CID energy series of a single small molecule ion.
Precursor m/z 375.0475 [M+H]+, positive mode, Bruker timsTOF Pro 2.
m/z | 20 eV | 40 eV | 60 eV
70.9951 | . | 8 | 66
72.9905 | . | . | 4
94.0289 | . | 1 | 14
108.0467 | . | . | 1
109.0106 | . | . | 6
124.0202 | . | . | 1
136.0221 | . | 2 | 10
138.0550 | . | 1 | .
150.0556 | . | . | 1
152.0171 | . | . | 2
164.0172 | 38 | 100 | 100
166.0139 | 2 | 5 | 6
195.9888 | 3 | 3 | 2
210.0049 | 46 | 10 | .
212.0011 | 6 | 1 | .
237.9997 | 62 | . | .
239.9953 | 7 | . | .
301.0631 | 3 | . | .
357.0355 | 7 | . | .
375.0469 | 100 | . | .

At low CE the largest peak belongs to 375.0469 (C17H15N2O4S2+); by high CE, 164.0172 (C8H6NOS+) is largest.
1. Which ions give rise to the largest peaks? 237.9997 C10H8NO2S2+, 210.0049 C9H8NOS2+, 164.0172 C8H6NOS+, 94.0289 C5H4NO+, 70.9951 C3H3S+
2. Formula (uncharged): C17H14N2O4S2
3. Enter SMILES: O=C(CSCc1csc(-c2ccco2)n1)Nc1ccc2c(c1)OCO2
